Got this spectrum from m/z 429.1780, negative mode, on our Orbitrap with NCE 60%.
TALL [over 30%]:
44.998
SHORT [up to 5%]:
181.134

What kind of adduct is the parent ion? [M+HCOO]-
Q: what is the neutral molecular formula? C20H24N4O4
Proposed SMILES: O=C(NCC1CC1)C1CCCN(C(=O)Cn2nc(-c3ccccc3)oc2=O)C1
